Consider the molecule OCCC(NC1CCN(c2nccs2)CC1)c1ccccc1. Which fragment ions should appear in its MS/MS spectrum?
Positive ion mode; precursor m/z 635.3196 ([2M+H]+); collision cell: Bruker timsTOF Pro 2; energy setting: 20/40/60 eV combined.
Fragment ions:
318.164 (1000) [C17H24N3OS+]
184.090 (331) [C8H14N3S+]
167.062 (59) [C8H11N2S+]
117.069 (57) [C9H9+]
105.070 (32) [C8H9+]
91.054 (97) [C7H7+]
